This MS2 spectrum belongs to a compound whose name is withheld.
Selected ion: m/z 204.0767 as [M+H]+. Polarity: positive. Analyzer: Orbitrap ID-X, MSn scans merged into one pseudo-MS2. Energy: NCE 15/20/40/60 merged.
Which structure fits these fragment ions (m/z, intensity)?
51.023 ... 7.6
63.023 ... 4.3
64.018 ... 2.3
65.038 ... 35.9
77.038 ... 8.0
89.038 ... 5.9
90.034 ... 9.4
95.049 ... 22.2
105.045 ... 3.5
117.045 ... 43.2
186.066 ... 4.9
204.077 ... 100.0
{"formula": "C10H9N3O2", "smiles": "c1ccccc1-n1nc(C(=O)O)nc1C"}
